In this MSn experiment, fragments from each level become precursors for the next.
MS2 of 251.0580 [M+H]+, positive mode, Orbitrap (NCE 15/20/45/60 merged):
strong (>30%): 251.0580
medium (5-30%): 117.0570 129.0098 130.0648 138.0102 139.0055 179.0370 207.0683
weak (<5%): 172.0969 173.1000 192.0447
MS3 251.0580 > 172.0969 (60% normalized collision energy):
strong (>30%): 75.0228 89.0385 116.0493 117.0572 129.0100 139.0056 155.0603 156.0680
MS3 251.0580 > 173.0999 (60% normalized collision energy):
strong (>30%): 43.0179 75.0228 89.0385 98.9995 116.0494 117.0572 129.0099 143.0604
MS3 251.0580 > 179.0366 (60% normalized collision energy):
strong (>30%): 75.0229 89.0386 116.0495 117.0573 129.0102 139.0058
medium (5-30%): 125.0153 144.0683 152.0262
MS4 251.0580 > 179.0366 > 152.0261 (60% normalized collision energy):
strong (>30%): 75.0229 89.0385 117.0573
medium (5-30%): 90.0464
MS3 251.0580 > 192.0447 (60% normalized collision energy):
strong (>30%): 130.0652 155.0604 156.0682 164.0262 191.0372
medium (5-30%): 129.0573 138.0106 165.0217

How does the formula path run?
C12H12ClN2O2+ -(C3H4O2)-> C9H8ClN2+ -(CHN)-> C8H7ClN+
C12H12ClN2O2+ -(C2H3O2)-> C10H9ClN2+
formula	C12H11ClN2O2
name	1-(4-chlorophenyl)-5-ethyl-1H-pyrazole-4-carboxylic acid
smiles	CCc1c(C(=O)O)cnn1-c1ccc(Cl)cc1
